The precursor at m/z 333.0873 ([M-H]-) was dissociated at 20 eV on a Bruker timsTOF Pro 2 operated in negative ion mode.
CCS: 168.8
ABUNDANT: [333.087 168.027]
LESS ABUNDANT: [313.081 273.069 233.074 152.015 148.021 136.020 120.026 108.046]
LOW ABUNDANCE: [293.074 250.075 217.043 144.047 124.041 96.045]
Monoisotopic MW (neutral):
334.0941
Peak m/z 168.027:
C8H4F2NO-
Can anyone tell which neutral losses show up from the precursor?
FH (hydrogen fluoride) to 313.081
Anyone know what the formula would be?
C14H14F4N2O3
RDBE:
7
Which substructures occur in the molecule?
amide, lactam, benzene ring, trifluoromethyl, aryl fluoride
Any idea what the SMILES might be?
O=C1CCCC(C(=O)Nc2ccc(F)cc2OCC(F)(F)F)N1
